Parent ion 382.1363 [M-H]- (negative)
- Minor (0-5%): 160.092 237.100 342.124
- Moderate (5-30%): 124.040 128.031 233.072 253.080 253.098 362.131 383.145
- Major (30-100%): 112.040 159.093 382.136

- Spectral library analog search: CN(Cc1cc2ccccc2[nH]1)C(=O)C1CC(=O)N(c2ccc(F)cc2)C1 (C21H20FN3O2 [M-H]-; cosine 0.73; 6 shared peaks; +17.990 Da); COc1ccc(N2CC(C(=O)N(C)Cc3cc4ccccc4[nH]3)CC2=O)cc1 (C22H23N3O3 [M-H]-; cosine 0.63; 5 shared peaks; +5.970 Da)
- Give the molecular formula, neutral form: C21H19F2N3O2
- Give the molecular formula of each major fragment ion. 362.131 C21H17FN3O2-; 253.098 C15H13N2O2-; 253.080 C12H11F2N2O2-; 237.100 C15H13N2O-; 159.093 C10H11N2-; 128.031 C6H4F2N-; 124.040 C6H6NO2-; 112.040 C5H6NO2-
- What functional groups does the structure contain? amide; lactam; benzene ring; indole; aryl fluoride
- Top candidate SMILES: CN(Cc1cc2ccccc2[nH]1)C(=O)C1CC(=O)N(c2c(F)cccc2F)C1
- Known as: 1-(2,6-difluorophenyl)-N-[(1H-indol-2-yl)methyl]-N-methyl-5-oxopyrrolidine-3-carboxamide
- Instrument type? Bruker timsTOF Pro 2
- Collision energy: 20 eV
- Collision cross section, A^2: 213.2
